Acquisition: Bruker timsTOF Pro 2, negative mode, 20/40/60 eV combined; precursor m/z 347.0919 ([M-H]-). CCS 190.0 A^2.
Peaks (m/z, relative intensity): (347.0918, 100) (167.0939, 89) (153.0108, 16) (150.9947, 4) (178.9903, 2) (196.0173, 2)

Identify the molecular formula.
C16H17ClN4O3
Annotation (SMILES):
O=C(C1Cc2cc(Cl)ccc2O1)N1CCC(c2nc(=O)[nH][nH]2)CC1
